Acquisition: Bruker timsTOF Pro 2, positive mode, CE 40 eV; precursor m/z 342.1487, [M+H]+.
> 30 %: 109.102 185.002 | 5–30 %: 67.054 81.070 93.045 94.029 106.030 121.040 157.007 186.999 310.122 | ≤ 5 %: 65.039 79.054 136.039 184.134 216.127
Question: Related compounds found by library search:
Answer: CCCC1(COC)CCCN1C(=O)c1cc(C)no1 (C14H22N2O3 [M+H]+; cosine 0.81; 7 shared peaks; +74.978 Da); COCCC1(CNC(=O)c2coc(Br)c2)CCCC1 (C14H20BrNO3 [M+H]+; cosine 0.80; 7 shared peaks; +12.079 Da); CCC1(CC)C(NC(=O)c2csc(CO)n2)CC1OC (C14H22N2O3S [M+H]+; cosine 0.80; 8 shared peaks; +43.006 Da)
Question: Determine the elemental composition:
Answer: C15H23N3O4S
Question: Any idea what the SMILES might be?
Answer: CCCC1(COC)CCCN1C(=O)c1ccnc(S(N)(=O)=O)c1
